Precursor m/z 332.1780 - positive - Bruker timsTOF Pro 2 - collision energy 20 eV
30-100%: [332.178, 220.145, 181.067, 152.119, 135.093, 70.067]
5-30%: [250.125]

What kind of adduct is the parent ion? [M+H]+
Candidate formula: C18H22FN3O2
Notes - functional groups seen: amide, benzene ring, pyrrolidine, pyrazole, aryl fluoride
SMILES: Cn1cc(C2CCCN2C(=O)CCCOc2ccc(F)cc2)cn1
